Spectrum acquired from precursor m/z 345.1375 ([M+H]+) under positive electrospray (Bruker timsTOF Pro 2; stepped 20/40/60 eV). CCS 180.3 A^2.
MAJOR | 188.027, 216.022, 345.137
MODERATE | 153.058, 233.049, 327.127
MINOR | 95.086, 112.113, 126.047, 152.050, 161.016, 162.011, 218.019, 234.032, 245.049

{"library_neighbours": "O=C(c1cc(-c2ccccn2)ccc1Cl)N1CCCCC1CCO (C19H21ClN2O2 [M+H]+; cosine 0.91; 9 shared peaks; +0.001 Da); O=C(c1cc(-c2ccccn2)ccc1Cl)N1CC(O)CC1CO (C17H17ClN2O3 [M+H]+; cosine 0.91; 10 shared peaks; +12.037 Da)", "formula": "C19H21ClN2O2", "fragments": "327.127 C19H20ClN2O+; 233.049 C12H10ClN2O+; 216.022 C12H7ClNO+; 188.027 C11H7ClN+; 153.058 C11H7N+", "neutral_losses": "H2O (water) to 327.127", "smiles": "c1c(-c2ccccn2)ccc(Cl)c1C(=O)N1CCCC1(CC)CO", "name": "{1-[2-chloro-5-(pyridin-2-yl)benzoyl]-2-ethylpyrrolidin-2-yl}methanol"}
